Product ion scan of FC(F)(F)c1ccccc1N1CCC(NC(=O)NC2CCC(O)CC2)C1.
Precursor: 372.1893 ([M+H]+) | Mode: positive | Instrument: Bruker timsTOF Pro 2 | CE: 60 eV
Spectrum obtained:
* '172.0390' '999'
* '214.0848' '833' [C11H11F3N+]
* '145.0273' '545'
* '194.0786' '394'
* '154.0661' '260'
* '174.0726' '176'
* '154.0474' '164'
* '127.0368' '115'
* '131.0613' '108'
* '166.0473' '101'
* '81.0706' '92' [C6H9+]
* '163.0683' '78'
CCS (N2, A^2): 186.2
